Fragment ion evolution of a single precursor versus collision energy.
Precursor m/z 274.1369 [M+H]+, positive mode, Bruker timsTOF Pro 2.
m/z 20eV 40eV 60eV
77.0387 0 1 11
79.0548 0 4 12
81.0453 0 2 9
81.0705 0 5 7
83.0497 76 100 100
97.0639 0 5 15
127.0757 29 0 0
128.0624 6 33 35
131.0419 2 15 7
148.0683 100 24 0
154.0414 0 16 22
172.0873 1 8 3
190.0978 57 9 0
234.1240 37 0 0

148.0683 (C5H8F2N3+) rules the low-energy spectrum, and 83.0497 (C5H7O+) rules the high-energy one.
Formula: C12H17F2N3O2
Smiles: Cc1[nH]nc(C(F)F)c1NC(=O)CC1CCOCC1
